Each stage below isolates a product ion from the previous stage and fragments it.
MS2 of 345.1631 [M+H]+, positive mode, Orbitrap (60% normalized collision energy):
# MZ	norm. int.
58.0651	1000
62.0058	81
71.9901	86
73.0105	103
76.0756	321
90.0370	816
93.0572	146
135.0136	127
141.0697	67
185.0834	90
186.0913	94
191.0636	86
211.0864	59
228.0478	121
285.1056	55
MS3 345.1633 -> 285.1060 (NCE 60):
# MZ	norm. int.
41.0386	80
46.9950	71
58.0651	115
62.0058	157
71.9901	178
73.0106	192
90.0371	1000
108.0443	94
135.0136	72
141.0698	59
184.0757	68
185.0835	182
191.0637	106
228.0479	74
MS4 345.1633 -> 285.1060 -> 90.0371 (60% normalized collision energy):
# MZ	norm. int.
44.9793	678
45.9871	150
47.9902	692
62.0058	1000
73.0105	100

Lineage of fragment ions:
C19H25N2O2S+ -(C3H8O)-> C16H17N2OS+ -(C13H9NO)-> C3H8NS+
- What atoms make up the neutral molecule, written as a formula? C19H24N2O2S
- Give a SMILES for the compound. CC(C)OCCCNC(=S)Nc1ccc(Oc2ccccc2)cc1
